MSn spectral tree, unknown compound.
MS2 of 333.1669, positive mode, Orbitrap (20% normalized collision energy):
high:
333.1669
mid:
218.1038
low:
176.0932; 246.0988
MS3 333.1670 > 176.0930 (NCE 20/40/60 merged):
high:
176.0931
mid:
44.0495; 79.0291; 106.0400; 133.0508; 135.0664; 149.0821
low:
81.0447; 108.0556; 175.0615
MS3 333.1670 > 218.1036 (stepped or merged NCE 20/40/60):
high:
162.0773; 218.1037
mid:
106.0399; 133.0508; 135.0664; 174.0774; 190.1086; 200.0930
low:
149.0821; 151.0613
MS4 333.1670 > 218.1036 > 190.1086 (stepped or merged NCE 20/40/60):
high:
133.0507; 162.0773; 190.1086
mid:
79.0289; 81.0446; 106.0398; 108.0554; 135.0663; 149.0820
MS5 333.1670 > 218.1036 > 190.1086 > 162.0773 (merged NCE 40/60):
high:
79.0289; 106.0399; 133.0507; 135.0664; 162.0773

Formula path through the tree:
C15H21N6O3+ -(C7H11NO3)-> C8H10N5+
C15H21N6O3+ -(C5H9NO2)-> C10H12N5O+ -(CO)-> C9H12N5+ -(C2H4)-> C7H8N5+
{"adduct": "[M+H]+", "formula": "C15H20N6O3", "smiles": "c12ncnc(N3CCOC(C(=O)N4CCOCC4)C3)c1ncn2C", "name": "9-methyl-6-[2-(morpholine-4-carbonyl)morpholin-4-yl]-9H-purine"}
